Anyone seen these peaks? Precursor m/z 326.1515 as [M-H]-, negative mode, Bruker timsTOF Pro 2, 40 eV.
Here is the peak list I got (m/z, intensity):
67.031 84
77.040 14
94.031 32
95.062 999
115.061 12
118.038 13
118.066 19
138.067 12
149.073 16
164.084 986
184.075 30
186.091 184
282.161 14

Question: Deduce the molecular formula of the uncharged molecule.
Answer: C18H21N3O3
Question: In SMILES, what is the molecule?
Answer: CCn1ccc(C(=O)N2CCC(c3ccccc3C(=O)O)CC2)n1
